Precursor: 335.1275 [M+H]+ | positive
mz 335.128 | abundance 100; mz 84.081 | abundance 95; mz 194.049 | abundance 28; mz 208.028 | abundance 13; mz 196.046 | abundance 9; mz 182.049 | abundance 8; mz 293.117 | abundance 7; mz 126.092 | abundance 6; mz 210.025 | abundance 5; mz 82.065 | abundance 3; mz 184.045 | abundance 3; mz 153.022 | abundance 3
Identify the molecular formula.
C16H19ClN4O2
Losses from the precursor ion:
C2H2O (ketene) to 293.117
Top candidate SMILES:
CC(=O)N1CCC(C)(C(=O)Nc2nc3cccc(Cl)c3n2C)C1
Instrument:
Bruker timsTOF Pro 2
Which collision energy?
20/40/60 eV combined
Collision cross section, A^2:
173.5
